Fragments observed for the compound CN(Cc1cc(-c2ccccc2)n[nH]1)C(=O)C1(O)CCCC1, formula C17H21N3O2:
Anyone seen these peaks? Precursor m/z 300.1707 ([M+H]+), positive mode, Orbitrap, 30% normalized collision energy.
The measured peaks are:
'91.054','40'
'109.076','10'
'126.091','9'
'157.076','100'
'175.087','26'
'179.082','6'
'185.096','9'
'188.118','36'
'208.108','10'
